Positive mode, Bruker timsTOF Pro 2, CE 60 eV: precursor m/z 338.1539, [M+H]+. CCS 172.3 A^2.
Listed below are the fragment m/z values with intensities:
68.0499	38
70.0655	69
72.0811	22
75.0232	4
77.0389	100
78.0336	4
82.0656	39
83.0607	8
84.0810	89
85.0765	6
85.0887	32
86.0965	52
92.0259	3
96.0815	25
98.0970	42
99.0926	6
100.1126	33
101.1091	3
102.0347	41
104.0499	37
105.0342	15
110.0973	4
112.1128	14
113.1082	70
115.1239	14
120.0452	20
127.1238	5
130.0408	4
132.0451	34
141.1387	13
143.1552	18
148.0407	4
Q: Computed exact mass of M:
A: 337.1460
Q: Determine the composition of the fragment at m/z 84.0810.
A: C5H10N+
Q: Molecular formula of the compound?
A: C16H23N3O3S
Q: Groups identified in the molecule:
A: tertiary amine; sulfonamide; benzene ring
Q: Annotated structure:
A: CCCN1CCCN(S(=O)(=O)Cc2noc3ccccc23)CC1
